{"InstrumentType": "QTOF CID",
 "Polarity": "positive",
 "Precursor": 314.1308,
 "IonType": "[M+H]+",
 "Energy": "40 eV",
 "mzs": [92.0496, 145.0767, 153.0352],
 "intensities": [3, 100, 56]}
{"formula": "C17H16FN3O2", "smiles": "COc1ccc(C(=O)NCCc2nc3ccccc3[nH]2)c(F)c1"}
